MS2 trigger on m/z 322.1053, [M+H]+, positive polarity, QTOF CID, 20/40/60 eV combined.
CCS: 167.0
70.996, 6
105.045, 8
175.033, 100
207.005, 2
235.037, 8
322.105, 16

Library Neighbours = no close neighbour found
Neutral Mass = 321.0970
Formula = C15H19N3OS2
Fragments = 235.037 C11H11N2S2+, 175.033 C9H7N2S+, 70.996 C3H3S+
Groups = tertiary amine; thioether; pyridine; morpholine; thiazole
Smiles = c1ccc(-c2nc(CSCCN3CCOCC3)cs2)nc1
